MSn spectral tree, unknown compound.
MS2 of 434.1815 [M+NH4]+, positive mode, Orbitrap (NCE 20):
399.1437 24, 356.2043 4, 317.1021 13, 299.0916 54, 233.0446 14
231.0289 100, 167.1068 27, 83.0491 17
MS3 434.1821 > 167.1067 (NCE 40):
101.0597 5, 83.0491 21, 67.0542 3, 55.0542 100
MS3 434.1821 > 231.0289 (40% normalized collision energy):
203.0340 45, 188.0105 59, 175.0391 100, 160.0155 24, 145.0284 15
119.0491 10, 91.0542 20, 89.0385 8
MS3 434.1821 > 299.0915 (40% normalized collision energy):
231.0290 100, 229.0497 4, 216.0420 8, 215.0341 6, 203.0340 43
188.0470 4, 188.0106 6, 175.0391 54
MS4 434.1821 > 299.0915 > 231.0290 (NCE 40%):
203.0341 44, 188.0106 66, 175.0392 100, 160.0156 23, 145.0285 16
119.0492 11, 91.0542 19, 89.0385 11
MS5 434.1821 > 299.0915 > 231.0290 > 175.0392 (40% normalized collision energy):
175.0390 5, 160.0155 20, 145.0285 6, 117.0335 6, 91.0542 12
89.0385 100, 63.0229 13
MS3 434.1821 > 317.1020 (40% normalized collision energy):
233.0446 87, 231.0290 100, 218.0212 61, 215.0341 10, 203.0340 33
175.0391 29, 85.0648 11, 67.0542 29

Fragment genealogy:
C22H28NO8+ -(C12H13NO6)-> C10H15O2+
C22H28NO8+ -(C10H21NO3)-> C12H7O5+
C22H28NO8+ -(C5H13NO3)-> C17H15O5+ -(C5H8)-> C12H7O5+ -(C2O2)-> C10H7O3+
C22H28NO8+ -(C5H11NO2)-> C17H17O6+
Formula	C22H24O8
Smiles	CC=C(C)C(=O)OC(COc1c2occc2c(OC)c2ccc(=O)oc12)C(C)(C)O
